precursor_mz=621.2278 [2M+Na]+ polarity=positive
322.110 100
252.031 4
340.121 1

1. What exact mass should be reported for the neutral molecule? 299.1191
2. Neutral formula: C14H21NO4S
3. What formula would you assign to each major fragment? 252.031 C9H11NNaO4S+
4. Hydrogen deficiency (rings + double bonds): 5
5. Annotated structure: CCC(C)(C)NS(=O)(=O)c1ccc2c(c1)OCCCO2
6. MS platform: Bruker timsTOF Pro 2
7. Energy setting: 20/40/60 eV combined
8. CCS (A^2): 253.4
